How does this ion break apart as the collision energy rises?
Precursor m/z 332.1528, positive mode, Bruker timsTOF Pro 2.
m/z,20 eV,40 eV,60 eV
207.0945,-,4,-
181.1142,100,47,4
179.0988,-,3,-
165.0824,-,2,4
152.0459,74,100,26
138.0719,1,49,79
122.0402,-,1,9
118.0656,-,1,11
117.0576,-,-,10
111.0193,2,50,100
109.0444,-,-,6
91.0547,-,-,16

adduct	[M+H]+
fragments	181.1142 C10H14FN2+; 152.0459 C6H6N3O2+; 138.0719 C8H9FN+; 118.0656 C8H8N+
formula	C16H18FN5O2
smiles	COc1cc(NC(=O)N2CCN(c3ccccc3F)CC2)ncn1
name	4-(2-fluorophenyl)-N-(6-methoxypyrimidin-4-yl)piperazine-1-carboxamide
